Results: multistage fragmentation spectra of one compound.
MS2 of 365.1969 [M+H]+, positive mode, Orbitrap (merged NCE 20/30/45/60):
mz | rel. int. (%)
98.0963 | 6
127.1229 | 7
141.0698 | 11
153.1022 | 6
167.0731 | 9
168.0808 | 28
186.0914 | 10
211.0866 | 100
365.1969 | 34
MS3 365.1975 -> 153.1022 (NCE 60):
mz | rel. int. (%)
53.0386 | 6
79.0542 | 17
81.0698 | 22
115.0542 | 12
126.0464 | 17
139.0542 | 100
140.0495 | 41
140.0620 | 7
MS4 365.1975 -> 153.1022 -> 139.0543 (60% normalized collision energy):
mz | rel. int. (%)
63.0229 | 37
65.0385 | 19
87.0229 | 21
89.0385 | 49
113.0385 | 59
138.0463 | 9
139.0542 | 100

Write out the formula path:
C21H25N4O2+ -(C13H12N2O)-> C8H13N2O+
Formula: C21H24N4O2
Smiles: Cc1nc(NC(=O)N2CC(=O)NC3CCCCC32)ccc1-c1ccccc1
